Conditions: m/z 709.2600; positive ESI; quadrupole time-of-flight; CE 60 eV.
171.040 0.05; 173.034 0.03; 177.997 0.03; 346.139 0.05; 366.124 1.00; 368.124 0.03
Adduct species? [2M+Na]+
What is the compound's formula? C17H23ClFNO3
Which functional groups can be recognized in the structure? amide; alcohol; benzene ring; aryl fluoride; aryl chloride
Tentative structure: CC(C)(C(=O)NCC1(CCO)CCOC1)c1ccc(Cl)cc1F
